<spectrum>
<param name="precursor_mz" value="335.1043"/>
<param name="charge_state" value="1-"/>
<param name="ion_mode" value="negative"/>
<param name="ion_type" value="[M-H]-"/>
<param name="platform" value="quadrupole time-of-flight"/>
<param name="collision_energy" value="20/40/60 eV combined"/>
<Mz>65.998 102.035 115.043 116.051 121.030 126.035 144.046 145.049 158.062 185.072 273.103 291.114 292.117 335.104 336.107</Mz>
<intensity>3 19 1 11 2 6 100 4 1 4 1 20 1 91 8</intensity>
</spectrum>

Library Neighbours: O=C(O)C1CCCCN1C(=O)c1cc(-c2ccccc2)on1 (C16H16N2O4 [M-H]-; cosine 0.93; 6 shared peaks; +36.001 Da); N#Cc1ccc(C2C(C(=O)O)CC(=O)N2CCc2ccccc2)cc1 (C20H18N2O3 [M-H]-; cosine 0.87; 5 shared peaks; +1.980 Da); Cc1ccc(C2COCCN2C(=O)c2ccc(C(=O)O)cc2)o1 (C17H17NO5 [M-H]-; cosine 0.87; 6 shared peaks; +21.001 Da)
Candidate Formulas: C19H16N2O4 (+1.7 ppm), C18H21ClO4 (-3.7 ppm), C12H18F6N2S (+6.2 ppm), C19H17ClN4 (-7.7 ppm); 78 CHNOPSFCl formulas within 10 ppm
Formula: C19H16N2O4
Precursor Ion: C19H15N2O4-
Neutral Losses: CO2 (carbon dioxide) to 291.114
Smiles: CC(NC(=O)c1cccc(C(=O)O)c1)c1ncc(-c2ccccc2)o1
